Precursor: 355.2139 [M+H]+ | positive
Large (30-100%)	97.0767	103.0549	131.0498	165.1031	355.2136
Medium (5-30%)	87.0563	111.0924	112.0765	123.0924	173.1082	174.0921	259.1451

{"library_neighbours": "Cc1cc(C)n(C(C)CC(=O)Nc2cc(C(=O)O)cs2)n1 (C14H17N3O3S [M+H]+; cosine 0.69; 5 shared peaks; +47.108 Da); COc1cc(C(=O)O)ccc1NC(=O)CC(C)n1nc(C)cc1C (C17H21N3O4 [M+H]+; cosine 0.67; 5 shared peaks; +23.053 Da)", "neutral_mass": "354.2056", "candidate_formulas": "C11H28FN8O2P (+2.6 ppm), C20H26N4O2 (+3.0 ppm), C12H30N6O4S (+4.8 ppm), C16H32ClFN2O3 (-5.4 ppm), C14H31FN4O3S (-9.8 ppm); 38 CHNOPSFCl formulas within 10 ppm", "formula": "C20H26N4O2", "fragments": "259.1451 C15H19N2O2+; 165.1031 C9H13N2O+; 131.0498 C9H7O+; 103.0549 C8H7+; 97.0767 C5H9N2+", "groups": "amide; lactam; benzene ring; pyrazole", "name": "1-[3-(3,5-dimethyl-1H-pyrazol-1-yl)butanoyl]-7-phenyl-1,4-diazepan-5-one", "smiles": "Cc1cc(C)n(C(C)CC(=O)N2CCNC(=O)CC2c2ccccc2)n1", "instrument": "Bruker timsTOF Pro 2", "collision_energy": "20/40/60 eV combined", "ccs": "182.1"}
